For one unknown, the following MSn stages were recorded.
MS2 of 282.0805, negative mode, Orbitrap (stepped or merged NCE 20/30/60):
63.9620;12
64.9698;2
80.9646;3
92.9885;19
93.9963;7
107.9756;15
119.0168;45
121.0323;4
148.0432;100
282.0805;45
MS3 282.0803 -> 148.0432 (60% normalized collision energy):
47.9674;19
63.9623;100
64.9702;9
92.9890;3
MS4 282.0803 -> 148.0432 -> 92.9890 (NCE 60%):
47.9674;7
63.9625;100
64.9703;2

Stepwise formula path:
C13H16NO4S- -(C8H6O2)-> C5H10NO2S- -(C4H7)-> CH3NO2S-
- Ion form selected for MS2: [M-H]-
- State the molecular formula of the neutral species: C13H17NO4S
- Give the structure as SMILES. CN(Cc1ccc(C(=O)O)cc1)S(=O)(=O)CC1CC1
